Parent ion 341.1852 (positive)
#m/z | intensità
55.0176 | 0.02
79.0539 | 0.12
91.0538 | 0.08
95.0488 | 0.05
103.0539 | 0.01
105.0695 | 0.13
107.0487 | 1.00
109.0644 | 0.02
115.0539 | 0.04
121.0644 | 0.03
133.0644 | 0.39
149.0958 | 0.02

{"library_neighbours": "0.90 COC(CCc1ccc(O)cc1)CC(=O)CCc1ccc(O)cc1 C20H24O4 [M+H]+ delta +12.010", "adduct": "[M+H]+", "formula": "C20H24N2O3", "precursor_ion": "C20H25N2O3+", "fragments": "133.0644 C9H9O+; 115.0539 C9H7+; 107.0487 C7H7O+; 105.0695 C8H9+; 95.0488 C6H7O+; 91.0538 C7H7+; 79.0539 C6H7+", "smiles": "CC(C)Oc1ccccc1CNC(=O)NC1c2ccccc2CC1O", "instrument": "Orbitrap ID-X", "collision_energy": "NCE 60"}
